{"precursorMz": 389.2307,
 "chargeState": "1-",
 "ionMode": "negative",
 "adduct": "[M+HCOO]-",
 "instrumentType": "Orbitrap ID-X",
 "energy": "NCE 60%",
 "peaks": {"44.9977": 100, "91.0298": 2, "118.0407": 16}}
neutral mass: 344.2325
formula: C18H28N6O
smiles: CC(NC(=O)NC1CC(C)(C)NC(C)(C)C1)c1nnc2ccccn12
